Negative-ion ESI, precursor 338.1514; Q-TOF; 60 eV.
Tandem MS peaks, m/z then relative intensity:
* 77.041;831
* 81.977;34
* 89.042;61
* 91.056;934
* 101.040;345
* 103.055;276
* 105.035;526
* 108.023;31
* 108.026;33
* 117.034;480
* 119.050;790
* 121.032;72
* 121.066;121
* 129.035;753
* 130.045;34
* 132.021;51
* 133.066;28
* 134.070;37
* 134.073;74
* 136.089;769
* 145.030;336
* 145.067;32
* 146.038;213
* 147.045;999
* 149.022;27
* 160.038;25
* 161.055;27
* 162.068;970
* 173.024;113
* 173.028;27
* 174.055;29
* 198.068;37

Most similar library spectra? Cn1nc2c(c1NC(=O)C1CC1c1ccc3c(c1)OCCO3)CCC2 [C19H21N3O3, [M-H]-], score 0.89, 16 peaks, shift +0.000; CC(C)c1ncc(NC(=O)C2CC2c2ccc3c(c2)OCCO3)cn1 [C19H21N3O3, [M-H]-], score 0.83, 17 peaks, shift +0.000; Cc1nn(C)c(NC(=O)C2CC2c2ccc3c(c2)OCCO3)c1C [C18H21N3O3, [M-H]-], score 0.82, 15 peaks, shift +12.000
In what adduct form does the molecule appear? [M-H]-
Provide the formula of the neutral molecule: C19H21N3O3
Assigned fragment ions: 162.068 C8H8N3O-, 147.045 C9H7O2-, 136.089 C7H10N3-, 129.035 C9H5O-, 119.050 C8H7O-, 105.035 C7H5O-, 91.056 C7H7-, 77.041 C6H5-
What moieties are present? amide, benzene ring, pyrazole
Annotation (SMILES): Cc1c(C2CC2)n[nH]c1NC(=O)C1CC1c1ccc2c(c1)OCCO2
